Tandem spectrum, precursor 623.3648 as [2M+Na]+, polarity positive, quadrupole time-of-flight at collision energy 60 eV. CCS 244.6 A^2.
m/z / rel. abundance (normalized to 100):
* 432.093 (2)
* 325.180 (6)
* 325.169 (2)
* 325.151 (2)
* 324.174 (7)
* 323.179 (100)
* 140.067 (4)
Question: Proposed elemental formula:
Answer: C15H28N2O2S
